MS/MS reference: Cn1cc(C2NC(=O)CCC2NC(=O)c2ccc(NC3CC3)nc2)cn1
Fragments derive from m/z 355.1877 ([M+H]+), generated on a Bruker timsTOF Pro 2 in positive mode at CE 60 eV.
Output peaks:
large (above 30% of base peak):
118.053 [C7H6N2+] 133.076 [C8H9N2+] 161.072 [C9H9N2O+] 106.065 [C7H8N+] 78.034 [C5H4N+]
medium (5-30%):
134.061 132.069 [C8H8N2+] 79.054
CCS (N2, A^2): 197.6
